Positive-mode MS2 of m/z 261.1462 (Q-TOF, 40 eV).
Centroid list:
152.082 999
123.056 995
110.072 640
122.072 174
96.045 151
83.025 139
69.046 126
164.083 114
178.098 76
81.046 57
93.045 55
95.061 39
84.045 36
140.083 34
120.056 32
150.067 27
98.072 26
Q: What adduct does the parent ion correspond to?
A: [M+H]+
Q: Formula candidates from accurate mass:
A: C12H16N6O (+1.4 ppm), C11H21ClN4O (-5.6 ppm), C7H16F4N6 (+6.4 ppm); 14 CHNOPSFCl formulas within 10 ppm
Q: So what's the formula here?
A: C12H16N6O
Q: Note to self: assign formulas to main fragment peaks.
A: 152.082 C7H10N3O+; 123.056 C6H7N2O+; 110.072 C5H8N3+
Q: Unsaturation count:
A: 8
Q: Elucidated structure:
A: COc1cc(C)nc(N2CC(c3n[nH]c(C)n3)C2)n1
